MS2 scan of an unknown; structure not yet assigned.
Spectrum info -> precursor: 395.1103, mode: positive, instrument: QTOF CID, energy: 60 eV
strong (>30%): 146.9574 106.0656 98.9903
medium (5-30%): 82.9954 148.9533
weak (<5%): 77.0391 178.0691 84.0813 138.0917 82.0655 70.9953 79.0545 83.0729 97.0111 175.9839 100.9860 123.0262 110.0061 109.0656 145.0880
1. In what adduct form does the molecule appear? [M+H]+
2. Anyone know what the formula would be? C18H22N2O4S2
3. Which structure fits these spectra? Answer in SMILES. COCc1ccc(NC(=O)C2CCCN(S(=O)(=O)c3cccs3)C2)cc1
